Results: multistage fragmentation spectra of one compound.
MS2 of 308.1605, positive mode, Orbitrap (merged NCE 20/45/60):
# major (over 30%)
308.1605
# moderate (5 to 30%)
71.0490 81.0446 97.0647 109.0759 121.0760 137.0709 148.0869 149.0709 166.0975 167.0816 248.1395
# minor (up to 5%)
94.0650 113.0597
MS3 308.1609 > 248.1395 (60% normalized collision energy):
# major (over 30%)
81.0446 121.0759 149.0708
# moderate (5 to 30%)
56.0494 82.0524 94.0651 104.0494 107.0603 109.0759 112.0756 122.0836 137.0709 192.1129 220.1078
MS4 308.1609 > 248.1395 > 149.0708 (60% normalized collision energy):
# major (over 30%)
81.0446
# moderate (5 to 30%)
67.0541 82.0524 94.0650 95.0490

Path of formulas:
C15H22N3O4+ -(C2H4O2)-> C13H18N3O2+ -(C5H9NO)-> C8H9N2O+
ADDUCT: [M+H]+
FORMULA: C15H21N3O4
SMILES: C1COCC(CC(=O)O)(NC(=O)C2CCc3cncn3C2)C1
